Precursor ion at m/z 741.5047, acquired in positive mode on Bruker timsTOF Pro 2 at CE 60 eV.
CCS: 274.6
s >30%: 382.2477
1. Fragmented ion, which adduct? [2M+Na]+
2. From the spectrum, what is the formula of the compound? C21H33N3O2
